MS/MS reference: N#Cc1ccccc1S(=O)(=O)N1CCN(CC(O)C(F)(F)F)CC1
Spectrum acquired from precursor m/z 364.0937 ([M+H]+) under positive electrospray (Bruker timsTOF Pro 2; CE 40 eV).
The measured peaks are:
70.0658 = 3
84.0693 = 2
99.0923 = 100
138.0535 = 2
156.0636 = 21
168.0634 = 3
197.0900 = 3
CCS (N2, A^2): 176.9
